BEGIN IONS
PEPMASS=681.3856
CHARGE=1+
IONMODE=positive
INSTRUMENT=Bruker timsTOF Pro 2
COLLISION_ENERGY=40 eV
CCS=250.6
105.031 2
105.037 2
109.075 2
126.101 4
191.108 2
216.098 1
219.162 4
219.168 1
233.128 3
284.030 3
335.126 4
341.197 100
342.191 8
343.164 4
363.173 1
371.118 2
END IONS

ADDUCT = [2M+H]+
FORMULA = C19H24N4O2
FRAGMENTS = 341.197 C19H25N4O2+; 219.162 C12H19N4+; 126.101 C6H12N3+
SMILES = CCc1cc(CNC(=O)C2CCN(C(=O)c3ccccc3)CC2)[nH]n1
